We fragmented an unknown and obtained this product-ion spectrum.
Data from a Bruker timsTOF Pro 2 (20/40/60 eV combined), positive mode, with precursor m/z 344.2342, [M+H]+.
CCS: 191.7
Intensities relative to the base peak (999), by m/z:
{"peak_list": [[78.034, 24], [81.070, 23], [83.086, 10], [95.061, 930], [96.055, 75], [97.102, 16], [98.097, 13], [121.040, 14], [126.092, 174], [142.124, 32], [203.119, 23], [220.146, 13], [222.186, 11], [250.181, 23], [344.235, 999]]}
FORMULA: C20H29N3O2
SMILES: O=C(CC1CCCCC1)NC1CCC(C(=O)Nc2ccncc2)CC1
